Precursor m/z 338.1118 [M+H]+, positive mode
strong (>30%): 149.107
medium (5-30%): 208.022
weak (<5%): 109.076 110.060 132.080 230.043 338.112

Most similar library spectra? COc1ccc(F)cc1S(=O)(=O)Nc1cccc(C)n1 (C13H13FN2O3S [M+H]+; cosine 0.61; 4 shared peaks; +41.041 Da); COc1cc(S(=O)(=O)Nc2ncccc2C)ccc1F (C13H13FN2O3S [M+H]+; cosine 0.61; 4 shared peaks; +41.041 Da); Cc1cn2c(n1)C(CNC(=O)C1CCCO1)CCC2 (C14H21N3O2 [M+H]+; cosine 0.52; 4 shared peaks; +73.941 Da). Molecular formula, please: C16H14F3N3O2. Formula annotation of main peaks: 208.022 C10H4F2NO2+, 149.107 C9H13N2+. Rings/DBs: 10. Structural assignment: O=C(c1cc(C(F)(F)F)c[nH]c1=O)N(Cc1ccccn1)C1CC1. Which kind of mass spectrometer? Orbitrap ID-X. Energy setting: NCE 30%.
